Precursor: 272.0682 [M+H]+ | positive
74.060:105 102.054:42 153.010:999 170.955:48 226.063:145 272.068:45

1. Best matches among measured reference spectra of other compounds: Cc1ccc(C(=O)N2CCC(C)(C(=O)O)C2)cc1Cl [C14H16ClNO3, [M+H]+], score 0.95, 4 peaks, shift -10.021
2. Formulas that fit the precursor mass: C16H8F3N (+0.1 ppm), C12H14ClNO4 (-0.8 ppm), C7H15Cl2N5O2 (+2.4 ppm), C8H12F3N3O2S (+2.6 ppm), C6H15ClN5O3P (+3.0 ppm); 17 CHNOPSFCl formulas within 5 ppm
3. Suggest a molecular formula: C12H14ClNO4
4. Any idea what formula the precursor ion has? C12H15ClNO4+
5. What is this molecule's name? 3-[(3-chloro-4-methylphenyl)formamido]-2-hydroxy-2-methylpropanoic acid
6. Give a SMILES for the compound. Cc1ccc(C(=O)NCC(C)(O)C(=O)O)cc1Cl
7. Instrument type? Orbitrap ID-X
8. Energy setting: NCE 20%
